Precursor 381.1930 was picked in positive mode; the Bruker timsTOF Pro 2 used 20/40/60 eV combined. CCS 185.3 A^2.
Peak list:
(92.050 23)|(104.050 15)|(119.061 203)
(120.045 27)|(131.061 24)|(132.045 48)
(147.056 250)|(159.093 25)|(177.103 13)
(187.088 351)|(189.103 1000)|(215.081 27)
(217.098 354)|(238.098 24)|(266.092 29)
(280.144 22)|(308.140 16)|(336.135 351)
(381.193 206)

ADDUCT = [M+H]+
NEUTRAL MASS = 380.1848
PRECURSOR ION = C21H25N4O3+
FRAGMENTS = 336.135 C19H18N3O3+, 217.098 C12H13N2O2+, 189.103 C11H13N2O+, 187.088 C11H11N2O+, 147.056 C8H7N2O+, 132.045 C8H6NO+, 119.061 C7H7N2+
NEUTRAL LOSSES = C2H7N (dimethylamine or ethylamine) to 336.135
FORMULA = C21H24N4O3
RDBE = 12
GROUPS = amide; benzene ring; imidazole
NAME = N,N-dimethyl-3-[2-(2-oxo-3-propyl-2,3-dihydro-1H-1,3-benzodiazol-1-yl)acetamido]benzamide
SMILES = C(C(=O)Nc1cccc(C(=O)N(C)C)c1)n1c(=O)n(CCC)c2ccccc21
